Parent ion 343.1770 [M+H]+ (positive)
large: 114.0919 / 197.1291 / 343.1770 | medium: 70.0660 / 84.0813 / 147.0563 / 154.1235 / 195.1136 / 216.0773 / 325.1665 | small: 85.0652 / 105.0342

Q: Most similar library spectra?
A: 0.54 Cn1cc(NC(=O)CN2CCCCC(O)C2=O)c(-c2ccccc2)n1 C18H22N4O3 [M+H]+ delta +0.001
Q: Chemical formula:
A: C18H22N4O3
Q: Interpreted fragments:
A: 197.1291 C10H17N2O2+; 195.1136 C10H15N2O2+; 154.1235 C9H16NO+; 114.0919 C6H12NO+; 70.0660 C4H8N+
Q: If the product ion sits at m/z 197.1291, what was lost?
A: C8H6N2O
Q: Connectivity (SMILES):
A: O=C(NCC1CCN1C1CCOCC1)c1nnc(-c2ccccc2)o1
Q: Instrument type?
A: Bruker timsTOF Pro 2
Q: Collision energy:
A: 20/40/60 eV combined
Q: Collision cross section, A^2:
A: 188.6
